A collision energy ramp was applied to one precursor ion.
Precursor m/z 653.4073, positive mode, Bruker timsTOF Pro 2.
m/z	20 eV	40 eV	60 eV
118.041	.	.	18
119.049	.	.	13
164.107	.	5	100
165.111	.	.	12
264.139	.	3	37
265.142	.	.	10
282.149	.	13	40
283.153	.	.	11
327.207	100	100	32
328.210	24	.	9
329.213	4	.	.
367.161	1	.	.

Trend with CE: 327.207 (C20H27N2O2+) dominant early, 164.107 (C10H14NO+) dominant late.
Precursor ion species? [2M+H]+
Give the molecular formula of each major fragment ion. 327.207 C20H27N2O2+, 282.149 C18H20NO2+, 264.139 C18H18NO+, 164.107 C10H14NO+, 119.049 C8H7O+
Which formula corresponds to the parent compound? C20H26N2O2
Canonical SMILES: CN(C)Cc1ccc(C(=O)Nc2cc(C(C)(C)C)ccc2O)cc1
Name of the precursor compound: N-(5-tert-butyl-2-hydroxyphenyl)-4-[(dimethylamino)methyl]benzamide
